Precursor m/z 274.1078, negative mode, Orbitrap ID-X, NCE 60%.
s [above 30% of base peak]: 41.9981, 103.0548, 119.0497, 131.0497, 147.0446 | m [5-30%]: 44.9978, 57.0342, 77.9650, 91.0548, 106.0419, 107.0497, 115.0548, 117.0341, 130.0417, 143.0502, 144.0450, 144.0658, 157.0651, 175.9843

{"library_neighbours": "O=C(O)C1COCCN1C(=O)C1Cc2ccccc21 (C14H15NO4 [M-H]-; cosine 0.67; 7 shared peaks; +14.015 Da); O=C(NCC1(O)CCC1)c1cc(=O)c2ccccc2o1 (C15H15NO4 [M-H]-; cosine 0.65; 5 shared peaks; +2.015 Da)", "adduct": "[M-H]-", "candidate_formulas": "C10H18ClN5O2 (+0.6 ppm), C13H19F2NOS (-1.7 ppm), C15H17NO4 (-2.5 ppm), C8H17N7O2S (-5.0 ppm); 10 CHNOPSFCl formulas within 5 ppm", "formula": "C15H17NO4", "diagnostic_ions": "41.9981 = cyanate", "smiles": "O=C(O)CC1CN(C(=O)C2Cc3ccccc32)CCO1"}
